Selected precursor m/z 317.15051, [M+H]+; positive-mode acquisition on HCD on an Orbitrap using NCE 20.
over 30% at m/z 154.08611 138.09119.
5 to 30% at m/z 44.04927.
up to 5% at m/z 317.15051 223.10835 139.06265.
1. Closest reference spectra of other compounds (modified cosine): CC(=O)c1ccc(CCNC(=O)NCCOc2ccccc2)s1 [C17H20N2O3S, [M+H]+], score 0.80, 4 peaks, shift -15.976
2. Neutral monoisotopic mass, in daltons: 316.1423
3. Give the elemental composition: C17H20N2O4
4. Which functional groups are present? methoxy, urea, benzene ring
5. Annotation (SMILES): COc1ccc(NC(=O)NCCOc2ccccc2)c(OC)c1
